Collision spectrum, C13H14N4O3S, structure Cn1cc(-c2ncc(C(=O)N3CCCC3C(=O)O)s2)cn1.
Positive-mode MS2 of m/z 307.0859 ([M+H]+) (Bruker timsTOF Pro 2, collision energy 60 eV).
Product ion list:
(70.0650, 7)(C4H8N+) (83.9901, 3)(C3H2NS+) (94.0655, 4) (98.0061, 25) (108.0559, 34) (110.0061, 6) (112.0224, 3) (114.0557, 4)(C5H8NO2+) (122.0603, 9) (123.0012, 5)(C5H3N2S+)
(124.0087, 5)(C5H4N2S+) (125.0174, 100)(C5H5N2S+) (137.0173, 4)(C6H5N2S+) (138.0250, 8)(C6H6N2S+) (139.0328, 7)(C6H7N2S+) (150.0129, 4)(C6H4N3S+) (151.0203, 7) (164.0282, 23)(C7H6N3S+) (166.0439, 13)(C7H8N3S+) (179.0512, 3)
CCS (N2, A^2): 171.6
